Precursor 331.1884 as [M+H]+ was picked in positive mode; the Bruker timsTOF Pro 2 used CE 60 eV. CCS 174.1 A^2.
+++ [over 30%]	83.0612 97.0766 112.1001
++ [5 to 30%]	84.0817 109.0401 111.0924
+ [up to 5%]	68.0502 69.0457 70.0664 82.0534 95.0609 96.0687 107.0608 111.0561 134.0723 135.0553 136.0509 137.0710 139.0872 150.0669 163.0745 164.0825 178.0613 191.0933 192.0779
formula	C16H22N6O2
smiles	CCN1CCN(C(=O)c2cc(C)nc(O)n2)CC1c1nccn1C
